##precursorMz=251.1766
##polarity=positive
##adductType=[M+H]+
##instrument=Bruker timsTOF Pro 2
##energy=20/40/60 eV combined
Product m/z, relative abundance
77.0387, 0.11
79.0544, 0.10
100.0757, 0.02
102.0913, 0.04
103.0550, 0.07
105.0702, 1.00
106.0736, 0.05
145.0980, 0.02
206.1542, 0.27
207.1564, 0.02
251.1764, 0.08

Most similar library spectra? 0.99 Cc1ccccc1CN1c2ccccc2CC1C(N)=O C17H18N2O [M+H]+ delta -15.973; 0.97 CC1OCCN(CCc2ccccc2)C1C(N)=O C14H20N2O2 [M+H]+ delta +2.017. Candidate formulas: C14H22N2O2 (+4.8 ppm), C9H23ClN6 (+8.2 ppm), C11H26N2O2S (-8.7 ppm), C9H20F2N6 (-9.7 ppm); 8 CHNOPSFCl formulas within 10 ppm. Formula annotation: C14H22N2O2. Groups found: amide, methoxy, tertiary amine, benzene ring. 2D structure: COCCN(Cc1cccc(C)c1)C(C)C(N)=O.
